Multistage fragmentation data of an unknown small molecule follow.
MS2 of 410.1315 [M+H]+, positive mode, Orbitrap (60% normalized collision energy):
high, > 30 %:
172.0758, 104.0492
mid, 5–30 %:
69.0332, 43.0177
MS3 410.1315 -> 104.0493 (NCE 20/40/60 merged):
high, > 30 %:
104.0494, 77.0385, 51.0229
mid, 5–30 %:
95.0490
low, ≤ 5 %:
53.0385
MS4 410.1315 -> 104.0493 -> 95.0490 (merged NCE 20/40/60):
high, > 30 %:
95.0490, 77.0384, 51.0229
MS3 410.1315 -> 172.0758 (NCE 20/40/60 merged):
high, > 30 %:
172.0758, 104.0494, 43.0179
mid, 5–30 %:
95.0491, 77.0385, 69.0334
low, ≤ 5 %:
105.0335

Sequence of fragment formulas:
C22H18F2N3O3+ -(C11H8F2N2O2)-> C11H10NO+
FORMULA: C22H17F2N3O3
SMILES: C(c1nc(-c2ccccc2)oc1C)n1c(=O)n(C2CC2)c(=O)c2cc(F)c(F)cc21
